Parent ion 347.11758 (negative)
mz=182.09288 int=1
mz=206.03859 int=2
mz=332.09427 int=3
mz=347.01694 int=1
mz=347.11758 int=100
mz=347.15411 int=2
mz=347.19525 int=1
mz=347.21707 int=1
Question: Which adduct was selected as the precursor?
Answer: [M-H]-
Question: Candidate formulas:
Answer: C13H24ClF3N2OS (-0.4 ppm), C9H14F6N8 (+0.8 ppm), C16H20N4O3S (-2.2 ppm), C14H14F2N8O (-2.9 ppm), C17H26Cl2O3 (-3.0 ppm); 45 CHNOPSFCl formulas within 5 ppm
Question: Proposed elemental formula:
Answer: C16H20N4O3S
Question: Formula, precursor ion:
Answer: C16H19N4O3S-
Question: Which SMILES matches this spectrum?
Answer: COc1ccc(-c2nnc(NC(=O)N3CC(O)C(C)(C)C3)s2)cc1
Question: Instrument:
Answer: Orbitrap ID-X
Question: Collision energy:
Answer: NCE 20%
